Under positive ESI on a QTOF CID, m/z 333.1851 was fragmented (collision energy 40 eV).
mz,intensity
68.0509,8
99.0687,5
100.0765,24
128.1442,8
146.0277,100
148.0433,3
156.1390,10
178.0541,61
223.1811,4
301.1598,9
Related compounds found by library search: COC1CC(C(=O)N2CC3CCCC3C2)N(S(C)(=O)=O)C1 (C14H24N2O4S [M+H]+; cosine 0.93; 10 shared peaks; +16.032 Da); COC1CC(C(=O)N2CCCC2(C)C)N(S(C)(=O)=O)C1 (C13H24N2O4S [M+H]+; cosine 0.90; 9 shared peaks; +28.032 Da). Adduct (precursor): [M+H]+. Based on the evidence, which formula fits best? C15H28N2O4S. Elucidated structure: C1CCC(CCC)N(C(=O)C2CC(OC)CN2S(C)(=O)=O)C1.
